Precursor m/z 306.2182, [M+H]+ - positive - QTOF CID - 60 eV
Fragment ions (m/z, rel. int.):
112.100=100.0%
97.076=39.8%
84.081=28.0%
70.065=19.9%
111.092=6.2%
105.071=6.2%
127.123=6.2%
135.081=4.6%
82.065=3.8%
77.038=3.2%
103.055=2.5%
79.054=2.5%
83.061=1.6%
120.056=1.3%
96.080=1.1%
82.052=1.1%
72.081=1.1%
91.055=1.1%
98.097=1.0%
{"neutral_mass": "305.2103", "fragments": "112.100 C6H12N2+, 97.076 C5H9N2+, 84.081 C5H10N+", "formula": "C17H27N3O2", "rdbe": "6", "groups": "amide, methoxy, tertiary amine, benzene ring, piperazine", "smiles": "COc1cccc(CCNC(=O)CN2CCN(C)CC2C)c1", "name": "2-(2,4-dimethylpiperazin-1-yl)-N-[2-(3-methoxyphenyl)ethyl]acetamide"}
